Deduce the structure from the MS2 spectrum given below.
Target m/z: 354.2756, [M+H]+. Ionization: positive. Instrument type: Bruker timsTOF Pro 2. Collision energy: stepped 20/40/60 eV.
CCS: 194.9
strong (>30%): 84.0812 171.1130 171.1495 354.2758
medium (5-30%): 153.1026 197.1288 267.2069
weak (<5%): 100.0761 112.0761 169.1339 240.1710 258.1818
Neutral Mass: 353.2678
Fragments: 267.2069 C15H27N2O2+, 197.1288 C10H17N2O2+, 171.1495 C9H19N2O+, 171.1130 C8H15N2O2+, 153.1026 C8H13N2O+, 112.0761 C6H10NO+, 100.0761 C5H10NO+, 84.0812 C5H10N+
Neutral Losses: C4H9NO (morpholine) to 267.2069
Diagnostic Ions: 100.0761 = methylene-morpholinium
Formula: C19H35N3O3
Rdbe: 4
Smiles: O=C(NCCOC1CCCCCC1)N1CCCC1CN1CCOCC1
